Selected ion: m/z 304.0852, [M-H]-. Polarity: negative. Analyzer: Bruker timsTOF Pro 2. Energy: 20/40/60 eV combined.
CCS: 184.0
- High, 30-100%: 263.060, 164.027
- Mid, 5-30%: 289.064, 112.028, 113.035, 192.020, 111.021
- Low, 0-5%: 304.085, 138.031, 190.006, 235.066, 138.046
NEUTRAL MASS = 305.0931
PRECURSOR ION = C15H15ClN3O2-
FRAGMENTS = 289.064 C14H12ClN3O2-; 263.060 C13H12ClN2O2-; 164.027 C9H7ClN-
NEUTRAL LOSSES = CH3 (a methyl radical) to 289.064; C2H3N (acetonitrile) to 263.060
FORMULA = C15H16ClN3O2
RDBE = 9
GROUPS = urea, benzene ring, aryl chloride
SMILES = Cc1noc(C)c1NC(=O)NC1CCc2c(Cl)cccc21
NAME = 1-(4-chloro-2,3-dihydro-1H-inden-1-yl)-3-(3,5-dimethyl-1,2-oxazol-4-yl)urea
